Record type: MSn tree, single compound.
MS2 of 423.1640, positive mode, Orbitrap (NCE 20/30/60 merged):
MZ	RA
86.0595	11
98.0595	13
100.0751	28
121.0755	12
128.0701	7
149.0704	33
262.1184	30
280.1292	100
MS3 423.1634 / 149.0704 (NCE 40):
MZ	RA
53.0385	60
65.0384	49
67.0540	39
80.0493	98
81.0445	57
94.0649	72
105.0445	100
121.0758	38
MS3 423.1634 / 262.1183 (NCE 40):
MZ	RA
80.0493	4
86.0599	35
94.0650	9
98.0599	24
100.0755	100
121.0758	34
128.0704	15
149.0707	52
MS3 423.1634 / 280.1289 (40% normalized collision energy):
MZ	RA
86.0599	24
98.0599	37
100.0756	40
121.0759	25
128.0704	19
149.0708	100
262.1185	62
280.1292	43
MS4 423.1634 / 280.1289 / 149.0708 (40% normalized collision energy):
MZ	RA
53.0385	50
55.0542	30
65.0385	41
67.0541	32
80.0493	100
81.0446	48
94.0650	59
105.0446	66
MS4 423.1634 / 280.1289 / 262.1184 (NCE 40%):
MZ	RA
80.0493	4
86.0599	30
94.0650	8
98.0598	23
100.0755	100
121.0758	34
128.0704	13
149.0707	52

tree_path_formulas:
C20H22F3N4O3+, minus C12H13F3N2O2 gives C8H9N2O+
C20H22F3N4O3+, minus C7H6F3N gives C13H16N3O3+
Adduct	[M+H]+
Formula	C20H21F3N4O3
Smiles	c1c(C(=O)N2CCOCC2)nn(CC(=O)Nc2cccc(C(F)(F)F)c2)c1C1CC1
